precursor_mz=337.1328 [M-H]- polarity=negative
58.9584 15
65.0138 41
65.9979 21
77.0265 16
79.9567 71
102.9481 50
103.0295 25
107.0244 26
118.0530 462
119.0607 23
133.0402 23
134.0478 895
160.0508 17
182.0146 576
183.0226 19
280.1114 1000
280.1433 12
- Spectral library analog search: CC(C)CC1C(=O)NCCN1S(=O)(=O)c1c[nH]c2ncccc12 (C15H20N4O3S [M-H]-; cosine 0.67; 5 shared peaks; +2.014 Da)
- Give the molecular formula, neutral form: C15H22N4O3S
- Top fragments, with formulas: 182.0146 C7H6N2O2S-, 79.9567 O3S-, 65.0138 C3HN2-
- How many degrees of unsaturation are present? 7
- Best-matching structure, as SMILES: Cc1nnc(-c2c(C)[nH]c(C)c2S(=O)(=O)N2CCCC(C)C2)o1
- Instrument: Orbitrap ID-X
- CE: 60% (normalized)
